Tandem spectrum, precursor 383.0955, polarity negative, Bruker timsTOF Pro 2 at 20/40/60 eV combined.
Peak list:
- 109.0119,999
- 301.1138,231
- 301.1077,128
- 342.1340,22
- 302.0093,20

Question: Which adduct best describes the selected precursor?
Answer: [M+HCOO]-
Question: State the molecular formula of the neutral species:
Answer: C15H19ClN4OS
Question: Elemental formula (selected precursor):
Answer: C16H20ClN4O3S-
Question: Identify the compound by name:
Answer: 3-(5-chlorothiophen-2-yl)-N-({5H,6H,7H,8H,9H-[1,2,4]triazolo[4,3-a]azepin-3-yl}methyl)propanamide
Question: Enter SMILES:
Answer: n1nc(CNC(=O)CCc2ccc(Cl)s2)n2c1CCCCC2
